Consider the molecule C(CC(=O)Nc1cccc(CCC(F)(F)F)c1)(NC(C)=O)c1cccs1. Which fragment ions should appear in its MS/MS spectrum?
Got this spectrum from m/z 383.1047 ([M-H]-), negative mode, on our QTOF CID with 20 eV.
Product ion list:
```
188.069 : 730
230.080 : 78
324.068 : 284
341.094 : 171
383.104 : 1000
```
